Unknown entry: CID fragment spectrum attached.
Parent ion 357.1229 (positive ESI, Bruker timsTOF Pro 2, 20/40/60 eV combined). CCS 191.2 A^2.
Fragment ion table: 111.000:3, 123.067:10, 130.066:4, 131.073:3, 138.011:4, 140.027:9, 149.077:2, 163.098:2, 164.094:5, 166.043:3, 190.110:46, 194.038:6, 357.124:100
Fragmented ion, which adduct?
[M+H]+
So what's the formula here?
C17H17ClN6O
Which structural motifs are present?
lactam; aniline nitrogen; benzene ring; pyrimidine; aryl chloride
Structural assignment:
CCc1cc(NC2CCN(c3cccc(Cl)c3)C2=O)n2ncnc2n1
